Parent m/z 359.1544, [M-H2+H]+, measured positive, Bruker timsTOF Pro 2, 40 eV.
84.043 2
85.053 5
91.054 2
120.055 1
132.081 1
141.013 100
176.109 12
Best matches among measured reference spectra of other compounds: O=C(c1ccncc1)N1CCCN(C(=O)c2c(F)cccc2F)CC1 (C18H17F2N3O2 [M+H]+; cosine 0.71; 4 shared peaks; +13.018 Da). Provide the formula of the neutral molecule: C18H24N4O2S. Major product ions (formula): 176.109 C11H14NO+; 141.013 C5H5N2OS+. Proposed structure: Cc1cnc(NC(=O)N(C)CC2(O)CCN(Cc3ccccc3)C2)s1.
